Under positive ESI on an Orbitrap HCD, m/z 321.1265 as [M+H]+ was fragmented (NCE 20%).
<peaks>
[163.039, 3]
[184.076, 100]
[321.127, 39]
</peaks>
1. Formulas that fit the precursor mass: C16H20N2O3S (-0.7 ppm), C16H18ClFN4 (-3.7 ppm), C9H23ClFN4O3P (+3.7 ppm); 30 CHNOPSFCl formulas within 5 ppm
2. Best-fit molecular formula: C16H20N2O3S
3. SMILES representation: CCCS(=O)(=O)N(C)Cc1cccnc1Oc1ccccc1
4. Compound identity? N-METHYL-N-[(2-PHENOXYPYRIDIN-3-YL)METHYL]PROPANE-1-SULFONAMIDE
